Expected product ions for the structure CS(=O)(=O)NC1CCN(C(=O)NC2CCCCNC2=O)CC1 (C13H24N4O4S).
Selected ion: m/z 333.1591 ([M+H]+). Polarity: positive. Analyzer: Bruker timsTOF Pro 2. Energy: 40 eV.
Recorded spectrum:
82.066(0.042)
84.082(0.453)
99.056(0.062)
100.077(0.024)
110.061(0.042)
111.093(0.179)
112.077(0.032)
127.088(0.164)
155.082(1.000)
179.086(0.211)
205.066(0.023)
